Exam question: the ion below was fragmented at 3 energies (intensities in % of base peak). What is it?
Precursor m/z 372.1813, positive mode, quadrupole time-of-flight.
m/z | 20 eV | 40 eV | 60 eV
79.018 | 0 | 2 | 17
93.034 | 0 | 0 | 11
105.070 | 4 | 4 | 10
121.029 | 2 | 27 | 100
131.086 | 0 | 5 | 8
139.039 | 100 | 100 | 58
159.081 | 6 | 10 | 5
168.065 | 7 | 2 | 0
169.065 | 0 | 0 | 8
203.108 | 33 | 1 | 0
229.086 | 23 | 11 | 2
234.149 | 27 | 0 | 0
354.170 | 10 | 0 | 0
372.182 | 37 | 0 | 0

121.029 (C7H5O2+) becomes the base peak at high energy, while 139.039 (C7H7O3+) holds that role at low energy.
ADDUCT	[M+H]+
FRAGMENTS	234.149 C14H20NO2+; 203.108 C13H15O2+; 139.039 C7H7O3+; 121.029 C7H5O2+; 93.034 C6H5O+; 79.018 C5H3O+
FORMULA	C21H25NO5
SMILES	Cc1ccc(C2OCCCC2C(=O)N(C)Cc2cc(C(=O)O)c(C)o2)cc1
